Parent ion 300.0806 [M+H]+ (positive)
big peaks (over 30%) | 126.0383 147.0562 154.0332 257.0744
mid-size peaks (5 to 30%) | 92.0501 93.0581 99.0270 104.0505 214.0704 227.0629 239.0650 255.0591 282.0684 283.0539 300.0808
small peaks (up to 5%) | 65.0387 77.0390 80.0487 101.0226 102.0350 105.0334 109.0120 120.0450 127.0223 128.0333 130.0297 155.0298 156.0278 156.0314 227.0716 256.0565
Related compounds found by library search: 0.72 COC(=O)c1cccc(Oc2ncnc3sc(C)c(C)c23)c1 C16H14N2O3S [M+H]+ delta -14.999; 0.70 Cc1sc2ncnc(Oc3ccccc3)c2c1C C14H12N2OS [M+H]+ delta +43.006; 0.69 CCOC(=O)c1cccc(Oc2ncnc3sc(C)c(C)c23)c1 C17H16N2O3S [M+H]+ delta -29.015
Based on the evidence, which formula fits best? C15H13N3O2S
Sum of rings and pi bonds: 11
What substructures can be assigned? amide, benzene ring, thiophene, pyrimidine
Assigned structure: Cc1sc2nc(-c3cccc(C(N)=O)c3)[nH]c(=O)c2c1C
Which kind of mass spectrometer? Bruker timsTOF Pro 2
CE: 40 eV
Collision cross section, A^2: 170.9
